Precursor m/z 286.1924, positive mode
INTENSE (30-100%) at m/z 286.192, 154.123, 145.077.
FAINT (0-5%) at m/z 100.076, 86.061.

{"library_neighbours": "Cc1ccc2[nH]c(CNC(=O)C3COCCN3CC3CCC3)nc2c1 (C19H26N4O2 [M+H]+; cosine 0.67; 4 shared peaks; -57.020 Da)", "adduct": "[M+H]+", "formula": "C17H23N3O", "diagnostic_ions": "100.076 = methylene-morpholinium", "smiles": "Cn1c(CN2CCOCC2C2CCC2)nc2ccccc21", "instrument": "Bruker timsTOF Pro 2", "collision_energy": "20 eV", "ccs": "169.4"}
